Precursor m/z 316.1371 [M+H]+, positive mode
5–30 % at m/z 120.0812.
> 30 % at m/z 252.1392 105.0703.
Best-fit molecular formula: C18H21NO2S. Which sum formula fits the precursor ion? C18H22NO2S+. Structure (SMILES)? Cc1ccc(CC(=O)Nc2cccc(CS(C)=O)c2C)cc1. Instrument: Bruker timsTOF Pro 2. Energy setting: 20 eV. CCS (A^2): 173.1.
